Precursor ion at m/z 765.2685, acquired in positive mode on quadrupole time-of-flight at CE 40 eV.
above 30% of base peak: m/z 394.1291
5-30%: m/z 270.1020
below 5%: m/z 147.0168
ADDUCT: [2M+Na]+
NEUTRAL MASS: 371.1394
FORMULA: C18H18FN5O3
FRAGMENTS: 394.1291 C18H18FN5NaO3+; 147.0168 C5H4N2NaO2+
SMILES: Cc1cc(NC(=O)N2CCCC(c3nc(-c4ccc(F)cc4)no3)C2)no1
